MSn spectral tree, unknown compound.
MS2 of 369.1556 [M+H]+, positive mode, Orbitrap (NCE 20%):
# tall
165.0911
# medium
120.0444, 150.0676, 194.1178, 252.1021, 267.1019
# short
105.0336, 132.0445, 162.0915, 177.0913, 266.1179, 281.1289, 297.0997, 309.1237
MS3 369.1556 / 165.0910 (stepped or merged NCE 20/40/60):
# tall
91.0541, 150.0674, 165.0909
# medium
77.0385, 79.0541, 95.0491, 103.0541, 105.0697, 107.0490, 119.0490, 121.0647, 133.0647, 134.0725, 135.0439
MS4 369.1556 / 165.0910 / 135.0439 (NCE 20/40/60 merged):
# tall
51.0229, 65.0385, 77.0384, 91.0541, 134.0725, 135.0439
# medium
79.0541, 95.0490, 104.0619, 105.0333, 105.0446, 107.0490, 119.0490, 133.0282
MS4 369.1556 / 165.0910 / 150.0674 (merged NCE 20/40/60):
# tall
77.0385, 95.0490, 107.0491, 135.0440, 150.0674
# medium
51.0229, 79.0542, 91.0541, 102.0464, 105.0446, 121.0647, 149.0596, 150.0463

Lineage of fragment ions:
C19H21N4O4+, minus C9H8N4O2 gives C10H13O2+, minus C2H6 gives C8H7O2+
C19H21N4O4+, minus C9H8N4O2 gives C10H13O2+, minus CH3 gives C9H10O2+
Based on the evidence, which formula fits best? C19H20N4O4. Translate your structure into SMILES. COc1ccc(CCNC(=O)Cn2nnc3ccccc3c2=O)cc1OC.
